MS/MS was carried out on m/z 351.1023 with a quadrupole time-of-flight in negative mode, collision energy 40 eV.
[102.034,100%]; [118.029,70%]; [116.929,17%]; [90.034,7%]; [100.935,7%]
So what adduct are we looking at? [M+HCOO]-. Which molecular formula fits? C15H18N2O3S. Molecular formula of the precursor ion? C16H19N2O5S-. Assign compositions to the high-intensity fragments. 118.029 C7H4NO-, 102.034 C7H4N-, 90.034 C6H4N-. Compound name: 4-[2-(2,6-dimethyl-1-oxo-1lambda4-thiomorpholin-4-yl)-2-oxoethoxy]benzonitrile. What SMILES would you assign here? CC1CN(C(=O)COc2ccc(C#N)cc2)CC(C)S1=O.
